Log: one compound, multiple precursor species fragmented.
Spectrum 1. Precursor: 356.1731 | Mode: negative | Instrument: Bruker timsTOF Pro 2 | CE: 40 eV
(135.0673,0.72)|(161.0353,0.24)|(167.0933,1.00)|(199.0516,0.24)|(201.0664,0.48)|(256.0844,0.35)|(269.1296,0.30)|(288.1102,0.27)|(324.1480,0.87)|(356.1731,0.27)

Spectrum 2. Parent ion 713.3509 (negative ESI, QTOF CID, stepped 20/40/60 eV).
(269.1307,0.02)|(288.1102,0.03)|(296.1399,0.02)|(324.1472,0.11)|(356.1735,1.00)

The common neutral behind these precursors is 357.1804 from 356.1731 as [M-H]-; 357.1791 from 713.3509 as [2M-H]-.
Assigned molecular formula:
C18H23N5O3
Label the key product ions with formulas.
from the [M-H]- precursor, 324.1480 C17H18N5O2-, 256.0844 C12H10N5O2-, 201.0664 C11H9N2O2-, 167.0933 C7H11N4O-, 135.0673 C6H7N4-
Structure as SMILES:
COC1CN(C(=O)c2ccc(OC3CCCC3)nc2)CC1c1c[nH]nn1
Compound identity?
2-(cyclopentyloxy)-5-[(3S,4S)-3-methoxy-4-(1H-1,2,3-triazol-4-yl)pyrrolidine-1-carbonyl]pyridine
